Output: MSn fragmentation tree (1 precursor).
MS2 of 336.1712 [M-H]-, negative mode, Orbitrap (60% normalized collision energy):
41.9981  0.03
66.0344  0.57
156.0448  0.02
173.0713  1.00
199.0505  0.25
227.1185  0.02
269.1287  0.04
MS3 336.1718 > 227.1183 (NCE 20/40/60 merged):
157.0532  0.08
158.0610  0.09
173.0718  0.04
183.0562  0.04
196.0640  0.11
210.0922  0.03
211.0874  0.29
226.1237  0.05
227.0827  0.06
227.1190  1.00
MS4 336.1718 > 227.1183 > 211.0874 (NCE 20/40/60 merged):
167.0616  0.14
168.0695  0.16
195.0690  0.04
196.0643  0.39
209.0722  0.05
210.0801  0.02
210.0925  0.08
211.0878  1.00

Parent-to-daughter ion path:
C20H22N3O2- -(C6H7NO)-> C14H15N2O- -(CH4)-> C13H11N2O-
What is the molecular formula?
C20H23N3O2
Structure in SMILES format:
Cc1cc(=O)[nH]c2cc(NC(=O)C(CC(C)C)n3cccc3)ccc12
